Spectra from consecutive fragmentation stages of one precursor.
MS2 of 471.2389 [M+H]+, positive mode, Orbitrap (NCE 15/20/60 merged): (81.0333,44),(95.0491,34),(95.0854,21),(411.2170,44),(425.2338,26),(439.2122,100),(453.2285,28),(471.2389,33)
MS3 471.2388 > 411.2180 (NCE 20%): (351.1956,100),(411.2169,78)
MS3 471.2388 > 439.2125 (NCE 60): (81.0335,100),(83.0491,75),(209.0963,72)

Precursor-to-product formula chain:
C27H35O7+ -(C2H4O2)-> C25H31O5+
C27H35O7+ -(CH4O)-> C26H31O6+
Formula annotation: C27H34O7. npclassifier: Terpenoids / Triterpenoids / Limonoids. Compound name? Methyl angolensate. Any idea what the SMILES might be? CC12CCC3C(=C)C1(CC(=O)OC2c1ccoc1)OC1CC(=O)C(C)(C)C(CC(=O)OC)C13C. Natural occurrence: Swietenia mahagoni, Khaya senegalensis, Entandrophragma angolense and others.
